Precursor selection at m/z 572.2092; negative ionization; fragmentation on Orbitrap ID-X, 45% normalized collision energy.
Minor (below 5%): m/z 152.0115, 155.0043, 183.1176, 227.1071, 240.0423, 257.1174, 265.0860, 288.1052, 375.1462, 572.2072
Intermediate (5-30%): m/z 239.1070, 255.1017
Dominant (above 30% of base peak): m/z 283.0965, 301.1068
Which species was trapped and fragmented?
[M-H]-
If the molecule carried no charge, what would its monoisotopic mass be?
573.2185
Candidate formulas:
C22H36F4N5O4PS (+0.5 ppm), C34H31ClF3N3 (+1.1 ppm), C25H37Cl2F4N3O3 (+2.9 ppm), C17H32F5N7O9 (-2.9 ppm), C33H35NO6S (-3.5 ppm); 253 CHNOPSFCl formulas within 5 ppm
Formula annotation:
C33H35NO6S
Annotate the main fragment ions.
283.0965 C17H15O4-, 255.1017 C16H15O3-, 239.1070 C16H15O2-
Q: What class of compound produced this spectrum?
Anilides
functional_groups:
amide, sulfone, phenol, benzene ring
Compound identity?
TW-37
Annotation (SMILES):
CC(C)c1ccccc1Cc1cc(C(=O)Nc2ccc(S(=O)(=O)c3ccccc3C(C)(C)C)cc2)c(O)c(O)c1O
